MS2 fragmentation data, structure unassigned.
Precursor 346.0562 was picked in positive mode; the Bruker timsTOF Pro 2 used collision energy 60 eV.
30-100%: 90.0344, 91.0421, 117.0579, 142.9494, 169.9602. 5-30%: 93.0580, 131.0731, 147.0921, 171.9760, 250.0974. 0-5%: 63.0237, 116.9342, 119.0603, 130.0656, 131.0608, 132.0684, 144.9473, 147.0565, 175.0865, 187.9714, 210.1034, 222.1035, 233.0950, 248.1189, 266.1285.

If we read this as [M+H]+, the neutral should be 346.0562 - 1.0073 = 345.0489 Da.
The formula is C16H16BrN3O (+3.6 ppm, RDBE 10).
Candidate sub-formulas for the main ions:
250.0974 C15H12N3O+, loss of CH5Br
171.9760 C6H7BrN+, loss of C10H10N2O
169.9602 C6H5BrN+, loss of C10H12N2O
147.0921 C9H11N2+, loss of C7H6BrNO
131.0731 C9H9N+, loss of C7H8BrN2O
117.0579 C8H7N+, loss of C8H10BrN2O
93.0580 C6H7N+, loss of C10H10BrN2O
91.0421 C6H5N+, loss of C10H12BrN2O
90.0344 C6H4N+, loss of C10H13BrN2O
Assign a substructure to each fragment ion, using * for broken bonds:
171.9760 *c1nc(C)ccc1Br
169.9602 *c1nc(C)ccc1Br
147.0921 *Nc1nccc(C)c1C1CC1
131.0731 *c1nccc(C)c1C1CC1
The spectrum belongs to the C16H16BrN3O compound Cc1ccc(Br)c(C(=O)Nc2nccc(C)c2C2CC2)n1.
